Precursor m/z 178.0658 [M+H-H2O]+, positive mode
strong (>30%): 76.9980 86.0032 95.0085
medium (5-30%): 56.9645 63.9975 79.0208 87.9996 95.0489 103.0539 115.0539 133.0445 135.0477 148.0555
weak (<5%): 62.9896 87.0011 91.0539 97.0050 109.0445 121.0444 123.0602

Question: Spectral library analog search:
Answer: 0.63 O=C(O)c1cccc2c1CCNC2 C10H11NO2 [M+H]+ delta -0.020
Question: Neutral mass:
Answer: 195.0696
Question: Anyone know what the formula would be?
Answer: C10H10FNO2
Question: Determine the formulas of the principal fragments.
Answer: 148.0555 C9H7FN+; 135.0477 C8H6FN+; 133.0445 C9H6F+
Question: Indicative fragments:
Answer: 109.0445 = fluorobenzyl; 91.0539 = benzyl/tropylium
Question: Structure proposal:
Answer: O=C(O)c1ccc(F)c2c1CNCC2
Question: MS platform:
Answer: Orbitrap ID-X
Question: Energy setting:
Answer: NCE 60%
